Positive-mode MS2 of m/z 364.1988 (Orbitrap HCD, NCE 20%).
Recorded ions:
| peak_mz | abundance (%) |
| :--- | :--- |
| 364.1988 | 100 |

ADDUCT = [M+H]+
FORMULA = C18H21N9
PRECURSOR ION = C18H22N9+
SMILES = Cc1cc2c(N3CCCN(c4ccc5nnc(C)n5n4)CC3)nccn2n1
